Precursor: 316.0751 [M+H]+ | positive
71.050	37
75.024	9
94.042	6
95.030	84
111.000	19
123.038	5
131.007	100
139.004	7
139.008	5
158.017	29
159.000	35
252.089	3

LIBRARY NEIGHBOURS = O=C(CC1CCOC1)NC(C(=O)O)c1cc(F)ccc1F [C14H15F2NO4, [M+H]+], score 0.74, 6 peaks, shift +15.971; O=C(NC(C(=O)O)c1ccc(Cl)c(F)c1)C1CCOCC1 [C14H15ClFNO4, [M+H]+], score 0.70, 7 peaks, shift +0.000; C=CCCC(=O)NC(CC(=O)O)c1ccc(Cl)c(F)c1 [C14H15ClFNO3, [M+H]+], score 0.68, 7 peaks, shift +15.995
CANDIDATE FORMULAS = C14H15ClFNO4 (+1.5 ppm), C12H14ClF4NO2 (+9.2 ppm), C11H14F4NO3P (+9.8 ppm); 64 CHNOPSFCl formulas within 10 ppm
FORMULA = C14H15ClFNO4
FRAGMENTS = 131.007 C6H5ClF+, 95.030 C6H4F+, 71.050 C4H7O+
NAME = 2-(4-chloro-3-fluorophenyl)-2-[2-(oxolan-2-yl)acetamido]acetic acid
SMILES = O=C(CC1CCCO1)NC(C(=O)O)c1ccc(Cl)c(F)c1
INSTRUMENT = Bruker timsTOF Pro 2
COLLISION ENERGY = 60 eV
CCS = 172.8
